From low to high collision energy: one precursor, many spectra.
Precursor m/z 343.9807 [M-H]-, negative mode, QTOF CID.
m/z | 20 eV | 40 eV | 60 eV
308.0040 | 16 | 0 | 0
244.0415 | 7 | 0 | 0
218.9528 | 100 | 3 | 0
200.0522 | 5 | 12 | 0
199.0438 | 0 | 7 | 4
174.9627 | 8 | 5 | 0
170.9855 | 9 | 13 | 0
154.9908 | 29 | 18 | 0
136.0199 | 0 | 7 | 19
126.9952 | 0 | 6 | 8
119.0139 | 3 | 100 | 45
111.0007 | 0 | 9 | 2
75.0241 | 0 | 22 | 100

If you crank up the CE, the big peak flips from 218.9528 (C7H4ClO4S-) to 75.0241 (C6H3-).
- Annotate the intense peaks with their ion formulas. 308.0040 C13H7FNO5S-, 218.9528 C7H4ClO4S-, 154.9908 C7H4ClO2-, 119.0139 C7H3O2-, 75.0241 C6H3-
- Provide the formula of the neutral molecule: C13H9ClFNO5S
- Elucidated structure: O=C(O)c1ccc(S(=O)(=O)Nc2c(O)cccc2F)c(Cl)c1
- What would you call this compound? 3-chloro-4-[(2-fluoro-6-hydroxyphenyl)sulfamoyl]benzoic acid
